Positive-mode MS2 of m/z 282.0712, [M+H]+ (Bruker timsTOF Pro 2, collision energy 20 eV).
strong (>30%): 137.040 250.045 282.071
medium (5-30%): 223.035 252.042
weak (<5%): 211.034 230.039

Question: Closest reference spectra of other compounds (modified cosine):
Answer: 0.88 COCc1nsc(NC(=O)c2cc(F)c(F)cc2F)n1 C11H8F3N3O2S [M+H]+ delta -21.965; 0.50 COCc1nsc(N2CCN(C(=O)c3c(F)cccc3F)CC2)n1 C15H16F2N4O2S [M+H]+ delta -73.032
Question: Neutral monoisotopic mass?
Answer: 281.0634
Question: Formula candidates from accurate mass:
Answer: C12H12FN3O2S (+1.8 ppm), C7H12F5N3OS (+6.4 ppm), C10H16ClNO6 (-9.6 ppm); 38 CHNOPSFCl formulas within 10 ppm
Question: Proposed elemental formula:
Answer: C12H12FN3O2S
Question: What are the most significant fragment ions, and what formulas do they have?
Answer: 250.045 C11H9FN3OS+, 230.039 C11H8N3OS+, 137.040 C8H6FO+
Question: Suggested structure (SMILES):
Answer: COCc1nsc(NC(=O)c2cc(C)ccc2F)n1
Question: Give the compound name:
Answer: 2-fluoro-N-[3-(methoxymethyl)-1,2,4-thiadiazol-5-yl]-5-methylbenzamide
